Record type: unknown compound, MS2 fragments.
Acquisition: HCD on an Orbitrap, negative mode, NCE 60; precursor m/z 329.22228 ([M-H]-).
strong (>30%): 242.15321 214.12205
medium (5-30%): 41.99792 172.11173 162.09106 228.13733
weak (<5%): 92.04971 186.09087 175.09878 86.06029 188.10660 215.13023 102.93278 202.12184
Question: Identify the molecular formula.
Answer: C20H30N2O2
Question: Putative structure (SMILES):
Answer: N(C(=O)C(C)C)c1ccc(C2(C(=O)NC(C)C)CCCCC2)cc1
